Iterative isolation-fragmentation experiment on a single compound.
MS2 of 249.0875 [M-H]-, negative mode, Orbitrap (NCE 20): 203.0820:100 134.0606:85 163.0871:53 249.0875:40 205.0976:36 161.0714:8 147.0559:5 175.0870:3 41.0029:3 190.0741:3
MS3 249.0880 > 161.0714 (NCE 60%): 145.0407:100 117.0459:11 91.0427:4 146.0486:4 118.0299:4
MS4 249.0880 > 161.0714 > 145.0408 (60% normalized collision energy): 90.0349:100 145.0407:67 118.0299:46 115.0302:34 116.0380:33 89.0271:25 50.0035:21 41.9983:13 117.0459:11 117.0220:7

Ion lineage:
C12H13N2O4- -(C3H4O3)-> C9H9N2O- -(CH4)-> C8H5N2O-
formula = C12H14N2O4
smiles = CC(=O)Nc1ccc(C(=O)N(C)CC(=O)O)cc1
